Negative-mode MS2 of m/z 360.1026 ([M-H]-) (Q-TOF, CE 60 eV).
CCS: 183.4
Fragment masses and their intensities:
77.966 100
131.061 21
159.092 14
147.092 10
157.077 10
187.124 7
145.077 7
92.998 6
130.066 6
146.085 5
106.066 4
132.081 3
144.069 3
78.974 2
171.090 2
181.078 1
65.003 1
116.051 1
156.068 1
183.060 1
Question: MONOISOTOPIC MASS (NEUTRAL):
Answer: 361.1096
Question: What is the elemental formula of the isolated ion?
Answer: C17H18N3O4S-
Question: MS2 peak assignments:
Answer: 187.124 C12H15N2-, 159.092 C10H11N2-, 157.077 C10H9N2-, 147.092 C9H11N2-, 77.966 NO2S-
Question: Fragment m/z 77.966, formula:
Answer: NO2S-
Question: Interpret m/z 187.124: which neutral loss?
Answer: C5H3NO4S
Question: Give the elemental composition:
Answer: C17H19N3O4S
Question: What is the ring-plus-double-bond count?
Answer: 10
Question: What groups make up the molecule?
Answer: amide, aniline nitrogen, sulfonamide, benzene ring, furan
Question: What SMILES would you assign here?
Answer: Cc1cccc2c1N(C1CC1)CCN2C(=O)c1ccc(S(N)(=O)=O)o1
Question: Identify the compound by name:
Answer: 5-(4-cyclopropyl-5-methyl-1,2,3,4-tetrahydroquinoxaline-1-carbonyl)furan-2-sulfonamide
